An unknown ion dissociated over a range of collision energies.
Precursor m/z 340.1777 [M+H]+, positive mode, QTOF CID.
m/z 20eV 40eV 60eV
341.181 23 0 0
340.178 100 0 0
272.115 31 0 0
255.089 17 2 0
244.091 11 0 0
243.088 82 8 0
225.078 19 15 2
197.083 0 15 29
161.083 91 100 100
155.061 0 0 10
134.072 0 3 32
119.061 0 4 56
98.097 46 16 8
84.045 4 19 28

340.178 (C18H22N5O2+) rules the low-energy spectrum, and 161.083 (C8H9N4+) rules the high-energy one.
- Annotate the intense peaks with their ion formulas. 272.115 C13H14N5O2+, 255.089 C13H11N4O2+, 243.088 C12H11N4O2+, 225.078 C12H9N4O+, 197.083 C11H9N4+, 161.083 C8H9N4+, 155.061 C10H7N2+, 119.061 C7H7N2+
- Chemical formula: C18H21N5O2
- Resolved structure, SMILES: O=C(Nc1ccccc1-c1nnc[nH]1)C1CC(=O)N(C2CCCC2)C1
